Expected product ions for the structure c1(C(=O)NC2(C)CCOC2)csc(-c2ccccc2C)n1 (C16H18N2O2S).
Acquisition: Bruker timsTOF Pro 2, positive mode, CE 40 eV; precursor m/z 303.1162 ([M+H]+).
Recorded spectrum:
85.0651	32	C5H9O+
147.0265	44
174.0379	235	C10H8NS+
201.0490	182	C11H9N2S+
202.0328	999	C11H8NOS+
220.0437	43
Collision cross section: 171.2
